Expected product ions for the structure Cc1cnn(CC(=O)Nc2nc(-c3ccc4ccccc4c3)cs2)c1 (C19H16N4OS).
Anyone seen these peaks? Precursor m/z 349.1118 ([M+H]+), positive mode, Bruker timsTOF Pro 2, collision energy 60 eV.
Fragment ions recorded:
mz,intensity,formula
95.061,80,C5H7N2+
141.071,74,
152.063,62,
153.071,18,
167.074,25,
184.034,88,
185.043,100,
227.064,27,C13H11N2S+
